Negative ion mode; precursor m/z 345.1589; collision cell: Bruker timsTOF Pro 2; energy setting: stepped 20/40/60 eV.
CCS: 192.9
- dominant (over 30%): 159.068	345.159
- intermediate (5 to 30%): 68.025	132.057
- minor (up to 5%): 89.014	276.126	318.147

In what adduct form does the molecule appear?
[M-H]-
Major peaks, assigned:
159.068 C8H7N4-; 68.025 C2H2N3-
Q: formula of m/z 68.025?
C2H2N3-
Mass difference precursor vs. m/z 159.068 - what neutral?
C10H10N4
What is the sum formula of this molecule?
C18H18N8
Predicted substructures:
benzene ring
Enter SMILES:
C1CC1c1nnc2ccc(NCc3ccc(Cn4cncn4)cc3)nn12
